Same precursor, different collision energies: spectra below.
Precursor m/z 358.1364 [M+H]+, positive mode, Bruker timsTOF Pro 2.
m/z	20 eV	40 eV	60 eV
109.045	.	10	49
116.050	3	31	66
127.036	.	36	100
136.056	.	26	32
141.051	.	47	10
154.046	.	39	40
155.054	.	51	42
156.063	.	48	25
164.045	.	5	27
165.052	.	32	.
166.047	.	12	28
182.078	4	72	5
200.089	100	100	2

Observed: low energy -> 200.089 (C10H12F2NO+) base peak; high energy -> 127.036 (C7H5F2+) base peak.
Determine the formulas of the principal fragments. 200.089 C10H12F2NO+, 182.078 C10H10F2N+, 166.047 C9H6F2N+, 165.052 C10H7F2+, 156.063 C8H8F2N+, 155.054 C8H7F2N+, 154.046 C8H6F2N+, 141.051 C8H7F2+. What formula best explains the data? C19H17F2N3O2. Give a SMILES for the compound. N#Cc1cccc(CNC(=O)N2CCOC(c3ccc(F)c(F)c3)C2)c1. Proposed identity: N-[(3-cyanophenyl)methyl]-2-(3,4-difluorophenyl)morpholine-4-carboxamide.
